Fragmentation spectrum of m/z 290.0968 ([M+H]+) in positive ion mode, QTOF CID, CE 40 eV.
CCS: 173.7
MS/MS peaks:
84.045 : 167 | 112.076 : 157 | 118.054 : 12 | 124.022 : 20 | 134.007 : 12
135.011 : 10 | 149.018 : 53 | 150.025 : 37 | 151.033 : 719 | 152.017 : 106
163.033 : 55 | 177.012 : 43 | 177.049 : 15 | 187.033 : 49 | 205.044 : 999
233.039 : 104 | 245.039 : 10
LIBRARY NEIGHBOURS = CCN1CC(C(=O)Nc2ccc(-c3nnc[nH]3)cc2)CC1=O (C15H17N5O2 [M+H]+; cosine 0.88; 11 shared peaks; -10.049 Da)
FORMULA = C14H15N3O2S
FRAGMENTS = 233.039 C11H9N2O2S+; 205.044 C10H9N2OS+; 187.033 C10H7N2S+; 163.033 C8H7N2S+; 151.033 C7H7N2S+; 149.018 C7H5N2S+; 112.076 C6H10NO+; 84.045 C4H6NO+
SMILES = CCN1CC(C(=O)Nc2ccc3scnc3c2)CC1=O
NAME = N-(1,3-benzothiazol-5-yl)-1-ethyl-5-oxopyrrolidine-3-carboxamide
